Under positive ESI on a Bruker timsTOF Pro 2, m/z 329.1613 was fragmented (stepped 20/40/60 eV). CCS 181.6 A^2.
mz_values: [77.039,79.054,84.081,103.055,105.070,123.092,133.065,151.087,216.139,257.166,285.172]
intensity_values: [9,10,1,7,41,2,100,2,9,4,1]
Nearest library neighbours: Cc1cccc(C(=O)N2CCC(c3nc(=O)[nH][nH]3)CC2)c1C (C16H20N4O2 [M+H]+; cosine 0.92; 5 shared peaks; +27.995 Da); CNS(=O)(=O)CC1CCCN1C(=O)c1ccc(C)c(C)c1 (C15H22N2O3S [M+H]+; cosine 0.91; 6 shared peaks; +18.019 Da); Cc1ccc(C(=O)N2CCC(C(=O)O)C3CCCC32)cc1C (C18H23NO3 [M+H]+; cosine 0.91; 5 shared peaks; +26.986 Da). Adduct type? [M+H]+. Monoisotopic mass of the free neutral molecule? 328.1535. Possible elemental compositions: C14H29FO3S2 (-0.6 ppm), C17H20N4O3 (+1.5 ppm), C12H29ClN4S2 (+5.5 ppm), C15H17FN8 (-6.1 ppm), C13H16N10O (+9.7 ppm); 44 CHNOPSFCl formulas within 10 ppm. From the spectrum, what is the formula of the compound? C17H20N4O3. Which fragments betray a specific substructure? 77.039 = phenyl. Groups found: carboxylic acid, amide, benzene ring, piperidine. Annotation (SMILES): Cc1ccc(C(=O)N2CCCC(n3cc(C(=O)O)nn3)C2)cc1C. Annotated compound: 1-[1-(3,4-dimethylbenzoyl)piperidin-3-yl]-1H-1,2,3-triazole-4-carboxylic acid.
